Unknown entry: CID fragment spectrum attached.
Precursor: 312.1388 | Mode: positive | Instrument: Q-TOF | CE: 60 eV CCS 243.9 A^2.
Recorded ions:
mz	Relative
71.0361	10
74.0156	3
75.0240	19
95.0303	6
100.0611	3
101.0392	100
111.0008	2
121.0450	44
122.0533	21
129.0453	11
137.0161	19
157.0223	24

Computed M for [M+H]+: 312.1388 - 1.0073 = 311.1315
Formula: C14H19ClFN5, +0.7 ppm, RDBE 7 (one of 34 candidates at 10 ppm).
The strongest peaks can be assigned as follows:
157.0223 C8H7ClF+, loss of C6H13N5
137.0161 C8H6Cl+, loss of C6H14FN5
122.0533 C8H7F+, loss of C6H13ClN5
121.0450 C8H6F+, loss of C6H14ClN5
101.0392 C8H5+, loss of C6H15ClFN5
Possible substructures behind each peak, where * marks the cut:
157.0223 *C(C)c1ccc(F)cc1Cl
137.0161 *c1ccc(C(*)C)c(Cl)c1
122.0533 *c1cc(F)ccc1C(*)C
121.0450 *c1cc(F)ccc1C(*)C
The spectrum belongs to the C14H19ClFN5 compound c1cc(C(C)NCc2nnnn2C(C)(C)C)c(Cl)cc1F.
